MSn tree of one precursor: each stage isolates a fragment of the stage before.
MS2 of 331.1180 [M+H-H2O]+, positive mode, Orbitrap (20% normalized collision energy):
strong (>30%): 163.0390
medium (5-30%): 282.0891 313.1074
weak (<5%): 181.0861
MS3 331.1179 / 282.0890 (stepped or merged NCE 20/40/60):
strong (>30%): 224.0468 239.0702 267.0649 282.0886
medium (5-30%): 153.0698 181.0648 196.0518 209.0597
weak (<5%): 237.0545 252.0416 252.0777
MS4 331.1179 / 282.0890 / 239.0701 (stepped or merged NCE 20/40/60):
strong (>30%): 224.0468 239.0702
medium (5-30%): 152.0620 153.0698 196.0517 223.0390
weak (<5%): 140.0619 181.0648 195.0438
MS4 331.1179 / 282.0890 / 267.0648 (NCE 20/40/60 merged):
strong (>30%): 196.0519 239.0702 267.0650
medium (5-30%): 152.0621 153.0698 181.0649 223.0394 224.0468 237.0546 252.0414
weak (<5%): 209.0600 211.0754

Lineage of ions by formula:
C18H19O6+, minus CH5O2 gives C17H14O4+, minus C2H3O gives C15H11O3+
C18H19O6+, minus CH5O2 gives C17H14O4+, minus CH3 gives C16H11O4+
1. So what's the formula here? C18H20O7
2. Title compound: [6-(hydroxymethyl)-1,3-benzodioxol-5-yl](3,4,5-trimethoxyphenyl)methanol
3. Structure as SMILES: COc1cc(C(O)c2cc3c(cc2CO)OCO3)cc(OC)c1OC
